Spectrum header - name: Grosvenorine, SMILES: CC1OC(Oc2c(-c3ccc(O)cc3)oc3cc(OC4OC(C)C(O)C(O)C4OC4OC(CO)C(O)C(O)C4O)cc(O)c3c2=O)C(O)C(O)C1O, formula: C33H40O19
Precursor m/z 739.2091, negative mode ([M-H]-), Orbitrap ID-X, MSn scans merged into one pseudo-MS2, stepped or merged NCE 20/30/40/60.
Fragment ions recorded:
tall, 30-100% | 285.040 [C15H9O6-]
medium, 5-30% | 93.035 [C6H5O-], 255.029 [C14H7O5-], 283.024 [C15H7O6-], 284.032 [C15H8O6-]
short, 0-5% | 63.024 [C5H3-], 108.022 [C6H4O2-], 117.035, 143.050, 151.003 [C7H3O4-], 159.045, 185.061, 187.040, 227.035, 229.051, 593.153 [C27H29O15-]
